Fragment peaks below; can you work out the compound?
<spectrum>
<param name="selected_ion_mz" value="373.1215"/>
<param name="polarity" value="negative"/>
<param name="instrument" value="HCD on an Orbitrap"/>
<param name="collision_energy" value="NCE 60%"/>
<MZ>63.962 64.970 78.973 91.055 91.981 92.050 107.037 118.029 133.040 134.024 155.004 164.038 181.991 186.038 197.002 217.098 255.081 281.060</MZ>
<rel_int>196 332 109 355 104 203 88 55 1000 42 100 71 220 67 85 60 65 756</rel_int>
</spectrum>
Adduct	[M-H]-
Fragments	281.060 C12H13N2O4S-, 91.055 C7H7-, 64.970 HO2S-
Formula	C19H22N2O4S
Rdbe	10
Smiles	O=C(Cc1ccccc1)Nc1ccc(S(=O)(=O)NCC2CCCO2)cc1
